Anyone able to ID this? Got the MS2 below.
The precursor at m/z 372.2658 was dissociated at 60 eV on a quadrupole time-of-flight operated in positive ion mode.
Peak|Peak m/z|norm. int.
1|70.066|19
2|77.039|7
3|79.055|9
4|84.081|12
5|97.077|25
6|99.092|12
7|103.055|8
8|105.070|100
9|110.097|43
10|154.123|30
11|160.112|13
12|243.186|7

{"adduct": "[M+H]+", "formula": "C22H33N3O2", "smiles": "O=C1C(N2CCN(CCc3ccccc3)CC2)CCCN1C1CCOCC1"}
